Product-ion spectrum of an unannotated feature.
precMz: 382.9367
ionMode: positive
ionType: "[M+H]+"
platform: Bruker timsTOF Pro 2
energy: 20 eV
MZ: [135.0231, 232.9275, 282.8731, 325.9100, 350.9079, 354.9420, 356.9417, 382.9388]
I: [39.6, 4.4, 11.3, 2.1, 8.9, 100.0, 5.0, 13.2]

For [M+H]+ the neutral molecule weighs 382.9367 - 1.0073 = 381.9294.
The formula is C10H11BrN2O5S2 (+0.4 ppm, RDBE 6).
Interpreting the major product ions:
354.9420 C9H12BrN2O4S2+, loss of carbon monoxide (CO)
350.9079 C9H8BrN2O4S2+, loss of methanol (CH4O)
282.8731 C6H4BrO4S2+, loss of C4H8N2O
135.0231 C3H7N2O2S+, loss of C7H5BrO3S
Best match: COC(=O)c1cc(Br)c(S(=O)(=O)N2CCNC(=O)C2)s1 [C10H11BrN2O5S2]
